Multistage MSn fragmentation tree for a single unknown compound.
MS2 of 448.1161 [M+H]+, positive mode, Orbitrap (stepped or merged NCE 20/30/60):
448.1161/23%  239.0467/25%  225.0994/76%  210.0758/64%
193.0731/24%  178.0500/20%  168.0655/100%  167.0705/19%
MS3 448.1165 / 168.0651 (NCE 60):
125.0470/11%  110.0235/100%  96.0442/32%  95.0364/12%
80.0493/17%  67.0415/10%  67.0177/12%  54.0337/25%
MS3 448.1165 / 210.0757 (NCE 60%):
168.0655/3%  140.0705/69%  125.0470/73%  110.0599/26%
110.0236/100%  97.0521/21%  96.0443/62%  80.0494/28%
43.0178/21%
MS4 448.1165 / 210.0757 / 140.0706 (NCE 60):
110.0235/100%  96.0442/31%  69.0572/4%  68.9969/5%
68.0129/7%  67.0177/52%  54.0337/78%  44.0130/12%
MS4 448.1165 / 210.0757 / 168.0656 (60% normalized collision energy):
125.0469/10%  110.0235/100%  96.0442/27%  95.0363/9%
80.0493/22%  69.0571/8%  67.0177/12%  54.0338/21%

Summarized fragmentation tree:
C22H23ClNO7+, minus C14H13ClO4 gives C8H10NO3+
C22H23ClNO7+, minus C12H11ClO3 gives C10H12NO4+, minus C3H2O2 gives C7H10NO2+
C22H23ClNO7+, minus C12H11ClO3 gives C10H12NO4+, minus C2H2O gives C8H10NO3+
{"formula": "C22H22ClNO7", "smiles": "COc1cc(NC(=O)COc2cc3oc(=O)c(C)c(C)c3cc2Cl)cc(OC)c1OC"}
